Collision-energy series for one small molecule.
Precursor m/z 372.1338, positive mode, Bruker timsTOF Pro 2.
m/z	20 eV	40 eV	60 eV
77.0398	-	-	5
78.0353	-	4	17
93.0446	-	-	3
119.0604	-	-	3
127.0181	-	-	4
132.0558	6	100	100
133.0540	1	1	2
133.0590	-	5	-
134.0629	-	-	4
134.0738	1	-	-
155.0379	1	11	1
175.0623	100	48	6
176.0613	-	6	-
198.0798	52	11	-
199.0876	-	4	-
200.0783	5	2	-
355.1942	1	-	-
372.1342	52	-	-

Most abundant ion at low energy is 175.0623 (C8H7N4O+); at high energy it is 132.0558 (C7H6N3+).
ADDUCT	[M+H]+
FRAGMENTS	198.0798 C9H13ClN3+, 175.0623 C8H7N4O+, 155.0379 C7H8ClN2+, 132.0558 C7H6N3+, 78.0353 C5H4N+
FORMULA	C17H18ClN7O
SMILES	O=C(NCc1nnc2ccccn12)N1CCN(c2ccncc2Cl)CC1
NAME	4-(3-chloropyridin-4-yl)-N-({[1,2,4]triazolo[4,3-a]pyridin-3-yl}methyl)piperazine-1-carboxamide
